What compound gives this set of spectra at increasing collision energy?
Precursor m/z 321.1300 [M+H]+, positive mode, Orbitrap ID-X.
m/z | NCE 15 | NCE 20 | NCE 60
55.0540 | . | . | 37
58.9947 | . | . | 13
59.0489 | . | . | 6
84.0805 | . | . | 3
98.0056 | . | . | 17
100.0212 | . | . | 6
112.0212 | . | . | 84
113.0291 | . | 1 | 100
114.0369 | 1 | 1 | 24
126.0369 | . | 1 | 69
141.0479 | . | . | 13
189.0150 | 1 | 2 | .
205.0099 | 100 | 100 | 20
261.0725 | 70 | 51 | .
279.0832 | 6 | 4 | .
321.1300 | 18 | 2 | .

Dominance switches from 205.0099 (C6H9N2O2S2+) to 113.0291 (C5H7NS+) across the collision energy range.
FRAGMENTS	261.0725 C10H17N2O2S2+; 205.0099 C6H9N2O2S2+; 141.0479 C6H9N2S+; 126.0369 C6H8NS+; 114.0369 C5H8NS+; 113.0291 C5H7NS+; 112.0212 C5H6NS+; 98.0056 C4H4NS+
FORMULA	C13H24N2O3S2
SMILES	O(C(C)C)C(C)(C)CS(=O)(=O)NCC(C)c1nccs1
